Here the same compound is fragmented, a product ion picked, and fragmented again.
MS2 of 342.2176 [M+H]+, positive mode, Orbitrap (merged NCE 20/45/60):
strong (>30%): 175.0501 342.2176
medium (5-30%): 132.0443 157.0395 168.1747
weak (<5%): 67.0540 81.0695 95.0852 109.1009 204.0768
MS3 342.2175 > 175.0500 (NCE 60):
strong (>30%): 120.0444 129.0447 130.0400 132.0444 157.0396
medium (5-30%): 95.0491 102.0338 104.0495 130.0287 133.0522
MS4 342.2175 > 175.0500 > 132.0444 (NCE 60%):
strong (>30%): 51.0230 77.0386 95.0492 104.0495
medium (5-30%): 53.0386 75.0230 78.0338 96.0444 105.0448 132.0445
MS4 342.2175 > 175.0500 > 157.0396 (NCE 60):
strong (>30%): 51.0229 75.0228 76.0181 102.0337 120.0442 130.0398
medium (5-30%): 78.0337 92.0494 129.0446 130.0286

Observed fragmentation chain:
C20H28N3O2+ -(C11H21N)-> C9H7N2O2+ -(CHNO)-> C8H6NO+
C20H28N3O2+ -(C11H21N)-> C9H7N2O2+ -(H2O)-> C9H5N2O+
1. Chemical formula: C20H27N3O2
2. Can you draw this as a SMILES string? O=C1NCc2c(NC(=O)N3CCCC4(CCCCC4)CC3)cccc21
